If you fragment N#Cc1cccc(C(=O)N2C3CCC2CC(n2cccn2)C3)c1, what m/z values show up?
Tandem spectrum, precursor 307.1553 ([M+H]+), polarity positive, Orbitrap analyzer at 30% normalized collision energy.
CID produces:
mz = 130.028 239.118 93.069 307.156 147.055
I = 1.00 0.71 0.18 0.06 0.04
assignment = [C8H4NO+] [C15H15N2O+] [C7H9+] [C18H19N4O+] [C8H7N2O+]
